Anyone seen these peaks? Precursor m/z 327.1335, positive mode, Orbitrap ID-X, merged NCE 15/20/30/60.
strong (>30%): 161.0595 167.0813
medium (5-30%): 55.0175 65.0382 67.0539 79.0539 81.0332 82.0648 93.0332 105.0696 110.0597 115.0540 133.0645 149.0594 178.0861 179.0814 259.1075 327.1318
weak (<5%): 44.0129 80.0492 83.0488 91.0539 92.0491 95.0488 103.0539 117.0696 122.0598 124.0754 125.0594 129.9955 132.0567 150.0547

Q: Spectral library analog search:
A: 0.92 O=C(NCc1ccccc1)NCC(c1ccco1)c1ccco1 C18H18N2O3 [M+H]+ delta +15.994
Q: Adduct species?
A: [M+H]+
Q: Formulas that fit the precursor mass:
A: C10H22N4O6S (+0.7 ppm), C18H18N2O4 (-1.3 ppm), C9H20FN6O4P (-1.7 ppm), C12H19N6O3P (+1.8 ppm), C13H27ClN2OS2 (+2.7 ppm); 28 CHNOPSFCl formulas within 5 ppm
Q: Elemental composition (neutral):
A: C18H18N2O4
Q: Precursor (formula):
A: C18H19N2O4+
Q: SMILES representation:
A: COc1cccc(NC(=O)NCC(c2ccco2)c2ccco2)c1
